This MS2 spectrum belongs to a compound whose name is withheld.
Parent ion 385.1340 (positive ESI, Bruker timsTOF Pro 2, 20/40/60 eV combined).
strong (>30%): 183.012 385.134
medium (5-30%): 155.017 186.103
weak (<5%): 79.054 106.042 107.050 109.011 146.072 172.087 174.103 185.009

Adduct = [M+H]+
Precursor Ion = C19H21N4O3S+
Fragments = 186.103 C11H12N3+, 183.012 C8H7O3S+, 155.017 C7H7O2S+
Formula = C19H20N4O3S
Smiles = O=C(c1cccc(S(C)(=O)=O)c1)N1CCCC(c2nnc3ccccn23)C1
